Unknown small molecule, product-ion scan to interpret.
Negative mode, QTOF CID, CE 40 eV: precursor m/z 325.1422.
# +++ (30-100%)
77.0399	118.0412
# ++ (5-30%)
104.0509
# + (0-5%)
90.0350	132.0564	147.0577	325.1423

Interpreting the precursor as [M-H]- gives M = 325.1422 + 1.0073, i.e. 326.1495 Da.
Elemental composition C16H18N6O2 (+1.1 ppm, RDBE 11), picked from 45 formulas within 10 ppm.
Interpretation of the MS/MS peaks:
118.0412 C6H4N3-, loss of C10H13N3O2
104.0509 C7H6N-, loss of C9H11N5O2
90.0350 C6H4N-, loss of C10H13N5O2
The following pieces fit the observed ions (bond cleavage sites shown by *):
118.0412 *n1nnc2ccccc21
It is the C16H18N6O2 compound drawn as Cn1nccc1C1OCCC1NC(=O)Cn1nnc2ccccc21.
